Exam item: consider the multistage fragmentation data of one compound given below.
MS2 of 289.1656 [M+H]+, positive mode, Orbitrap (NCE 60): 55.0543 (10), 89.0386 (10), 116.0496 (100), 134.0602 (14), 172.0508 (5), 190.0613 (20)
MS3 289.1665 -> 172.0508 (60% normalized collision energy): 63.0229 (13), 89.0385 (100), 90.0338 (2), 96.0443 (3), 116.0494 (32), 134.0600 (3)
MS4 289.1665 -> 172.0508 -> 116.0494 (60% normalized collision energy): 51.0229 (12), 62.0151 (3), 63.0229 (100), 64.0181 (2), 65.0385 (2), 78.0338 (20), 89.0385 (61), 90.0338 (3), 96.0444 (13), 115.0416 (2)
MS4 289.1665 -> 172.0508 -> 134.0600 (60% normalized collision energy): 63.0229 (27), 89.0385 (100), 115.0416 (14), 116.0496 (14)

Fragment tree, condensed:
C15H21N4O2+ -(C6H15NO)-> C9H6N3O+ -(CN2O)-> C8H6N+
FORMULA	C15H20N4O2
SMILES	CCC(C)C(CO)NC(=O)c1cc(-c2ccccn2)n[nH]1
